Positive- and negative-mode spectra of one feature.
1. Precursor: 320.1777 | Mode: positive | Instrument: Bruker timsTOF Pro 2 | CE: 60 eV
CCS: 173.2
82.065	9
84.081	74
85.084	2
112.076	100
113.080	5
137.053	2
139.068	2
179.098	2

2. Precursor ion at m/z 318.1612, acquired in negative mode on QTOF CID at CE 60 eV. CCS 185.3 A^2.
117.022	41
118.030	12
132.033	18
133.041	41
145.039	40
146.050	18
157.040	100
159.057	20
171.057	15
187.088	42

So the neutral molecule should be 319.1704 from 320.1777 as [M+H]+, 319.1685 from 318.1612 as [M-H]-.
Based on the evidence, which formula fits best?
C17H22FN3O2
Assigned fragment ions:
from the [M-H]- precursor, 187.088 C11H11N2O-; 157.040 C9H5N2O-; 145.039 C8H5N2O-; 133.041 C7H5N2O-; 117.022 C7H3NO-
Please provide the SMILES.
CN1C(=O)CCCC1C(=O)Nc1c(F)cccc1N1CCCC1
Name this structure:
N-[2-fluoro-6-(pyrrolidin-1-yl)phenyl]-1-methyl-6-oxopiperidine-2-carboxamide
